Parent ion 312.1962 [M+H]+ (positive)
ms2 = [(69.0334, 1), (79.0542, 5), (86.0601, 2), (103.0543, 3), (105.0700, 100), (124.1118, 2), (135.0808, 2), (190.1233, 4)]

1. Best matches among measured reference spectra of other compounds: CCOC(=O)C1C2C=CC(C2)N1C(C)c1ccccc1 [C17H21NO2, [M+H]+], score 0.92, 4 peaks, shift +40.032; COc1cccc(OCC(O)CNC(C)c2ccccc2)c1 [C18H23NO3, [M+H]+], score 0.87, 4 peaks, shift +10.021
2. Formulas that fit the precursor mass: C20H25NO2 (+1.3 ppm), C14H31Cl2N3 (-1.9 ppm), C17H26FNO3 (-2.4 ppm); 11 CHNOPSFCl formulas within 5 ppm
3. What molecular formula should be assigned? C20H25NO2
4. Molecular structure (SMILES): Cc1ccc(OCCCC(=O)NCCc2ccccc2)c(C)c1
5. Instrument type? Orbitrap ID-X
6. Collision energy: NCE 60%
